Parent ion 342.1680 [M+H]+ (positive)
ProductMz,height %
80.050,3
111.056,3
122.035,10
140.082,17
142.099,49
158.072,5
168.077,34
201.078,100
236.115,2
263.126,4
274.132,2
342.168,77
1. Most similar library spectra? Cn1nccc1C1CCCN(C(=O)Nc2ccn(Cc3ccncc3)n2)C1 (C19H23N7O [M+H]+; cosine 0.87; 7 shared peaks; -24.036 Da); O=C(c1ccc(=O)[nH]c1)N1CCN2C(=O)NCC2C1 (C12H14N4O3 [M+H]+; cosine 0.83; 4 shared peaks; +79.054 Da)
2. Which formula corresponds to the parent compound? C16H19N7O2
3. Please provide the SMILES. O=C(Nc1ccn(Cc2ccncc2)n1)N1CCN2C(=O)NCC2C1
4. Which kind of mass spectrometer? Bruker timsTOF Pro 2
5. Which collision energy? 20 eV
